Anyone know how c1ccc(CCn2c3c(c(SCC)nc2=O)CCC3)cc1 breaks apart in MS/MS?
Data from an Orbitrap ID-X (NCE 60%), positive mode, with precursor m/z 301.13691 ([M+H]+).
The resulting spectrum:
Dominant	105.06949 [C8H9+]
Intermediate	169.04275 [C7H9N2OS+] / 79.05383 [C6H7+] / 103.05382 [C8H7+] / 197.07399 [C9H13N2OS+]
Minor	126.03680 / 77.03810 [C6H5+] / 152.01639 [C7H6NOS+] / 95.04881
